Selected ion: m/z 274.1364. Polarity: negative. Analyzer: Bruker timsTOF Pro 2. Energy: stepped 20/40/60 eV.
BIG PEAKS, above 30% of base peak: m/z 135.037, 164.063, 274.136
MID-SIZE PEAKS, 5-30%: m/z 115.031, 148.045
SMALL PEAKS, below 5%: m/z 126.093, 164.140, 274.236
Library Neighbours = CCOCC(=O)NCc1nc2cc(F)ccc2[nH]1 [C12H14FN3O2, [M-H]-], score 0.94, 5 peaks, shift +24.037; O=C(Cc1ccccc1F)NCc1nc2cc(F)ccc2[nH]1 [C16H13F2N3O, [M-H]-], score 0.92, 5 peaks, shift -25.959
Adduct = [M-H]-
Formula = C15H18FN3O
Name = 4-cyclopropyl-N-[(4-fluoro-1H-1,3-benzodiazol-2-yl)methyl]butanamide
Smiles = O=C(CCCC1CC1)NCc1nc2c(F)cccc2[nH]1
